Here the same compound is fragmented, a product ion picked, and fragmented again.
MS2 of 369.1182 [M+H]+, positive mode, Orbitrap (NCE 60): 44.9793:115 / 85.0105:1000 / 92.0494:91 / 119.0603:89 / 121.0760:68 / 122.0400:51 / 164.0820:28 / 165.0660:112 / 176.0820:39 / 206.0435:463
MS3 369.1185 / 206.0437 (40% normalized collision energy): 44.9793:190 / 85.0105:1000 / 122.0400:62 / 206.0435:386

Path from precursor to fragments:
C19H18FN4OS+, minus C8H9N3O gives C11H9FNS+
Formula: C19H17FN4OS
Smiles: C(=O)(NCCc1csc(-c2ccc(F)cc2)n1)c1cc2c(nn1)CCC2
